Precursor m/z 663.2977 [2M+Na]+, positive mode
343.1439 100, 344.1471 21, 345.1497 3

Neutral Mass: 320.1536
Formula: C17H21FN2O3
Precursor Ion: C34H42F2N4NaO6+
Instrument: Bruker timsTOF Pro 2
Collision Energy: 40 eV
Ccs: 247.2
